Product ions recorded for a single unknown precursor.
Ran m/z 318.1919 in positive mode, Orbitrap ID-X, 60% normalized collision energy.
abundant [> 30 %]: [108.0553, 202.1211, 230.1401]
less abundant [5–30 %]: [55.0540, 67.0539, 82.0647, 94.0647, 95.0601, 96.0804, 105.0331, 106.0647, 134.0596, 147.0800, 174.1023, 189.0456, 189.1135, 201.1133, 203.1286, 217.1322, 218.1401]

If [M+H]+ is correct, the neutral compound is 318.1919 - 1.0073 = 317.1846 Da.
We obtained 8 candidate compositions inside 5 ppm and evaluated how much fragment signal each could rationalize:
C16H31NOS2 -0.3 ppm, 18%
C11H24ClN9 +1.0 ppm, 33%
C16H23N5O2 -1.7 ppm, 97%
C15H27NO6 +2.5 ppm, 18%
Anyone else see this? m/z 230.1401 fits C12H16N5+ from C16H23N5O2 but nothing from C11H24ClN9.
The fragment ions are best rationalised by C16H23N5O2 (delta -1.7 ppm, RDBE 8).
Proposed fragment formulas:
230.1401 C12H16N5+, loss of C4H8O2
218.1401 C11H16N5+, loss of C5H8O2
203.1286 C11H15N4+, loss of C5H9NO2
202.1211 C11H14N4+, loss of C5H10NO2
201.1133 C11H13N4+, loss of C5H11NO2
189.1135 C10H13N4+, loss of C6H11NO2
174.1023 C10H12N3+, loss of C6H12N2O2
106.0647 C7H8N+, loss of C9H16N4O2
55.0540 C4H7+, loss of C12H17N5O2
Putative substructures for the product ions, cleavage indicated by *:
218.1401 *Nc1c(-c2cnn(C)c2)nc2n1CCCC2
203.1286 *c1c(-c2cnn(C)c2)nc2n1CCCC2
202.1211 *c1c(-c2cnn(C)c2)nc2n1CCCC2
201.1133 *c1c(-c2cnn(C)c2)nc2n1CCCC2
In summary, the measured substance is CC(C)OCC(=O)Nc1c(-c2cnn(C)c2)nc2n1CCCC2, of composition C16H23N5O2.
